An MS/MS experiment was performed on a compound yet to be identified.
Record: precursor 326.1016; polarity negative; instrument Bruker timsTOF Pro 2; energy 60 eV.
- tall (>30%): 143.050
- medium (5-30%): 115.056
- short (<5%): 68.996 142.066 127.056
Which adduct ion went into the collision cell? [M-H]-
Can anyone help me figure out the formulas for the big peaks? 143.050 C10H7O-; 115.056 C9H7-; 68.996 CF3-
Top-ranked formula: C16H16F3NO3
Sum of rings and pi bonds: 8
Which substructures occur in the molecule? amide; alcohol; benzene ring; trifluoromethyl
Q: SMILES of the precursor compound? CC(O)(CNC(=O)COc1ccc2ccccc2c1)C(F)(F)F
